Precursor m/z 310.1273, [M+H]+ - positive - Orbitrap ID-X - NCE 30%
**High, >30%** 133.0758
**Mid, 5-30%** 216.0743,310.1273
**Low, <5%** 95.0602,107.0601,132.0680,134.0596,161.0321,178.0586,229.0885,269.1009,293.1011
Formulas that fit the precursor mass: C10H19F4NO5 (+0.3 ppm), C14H14F3N5 (-0.3 ppm), C9H20FN7S2 (-1.7 ppm), C11H15F4N5O (-4.0 ppm); 14 CHNOPSFCl formulas within 5 ppm. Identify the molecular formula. C14H14F3N5. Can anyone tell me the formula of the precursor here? C14H15F3N5+. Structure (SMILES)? Cc1nc(NC2CN(c3ccccn3)C2)cc(C(F)(F)F)n1.
